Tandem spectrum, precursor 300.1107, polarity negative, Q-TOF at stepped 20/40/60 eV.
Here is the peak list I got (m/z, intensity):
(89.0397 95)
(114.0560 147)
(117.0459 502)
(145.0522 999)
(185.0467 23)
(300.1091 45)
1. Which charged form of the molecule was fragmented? [M-H]-
2. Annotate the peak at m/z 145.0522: C7H5N4-
3. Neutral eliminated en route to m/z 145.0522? C7H9NO3
4. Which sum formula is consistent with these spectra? C14H15N5O3
5. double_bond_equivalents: 10
6. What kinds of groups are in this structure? carboxylic acid, amide, benzene ring, pyrrolidine
7. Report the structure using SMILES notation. O=C(O)C1CCCN1C(=O)Cn1nnc(-c2ccccc2)n1
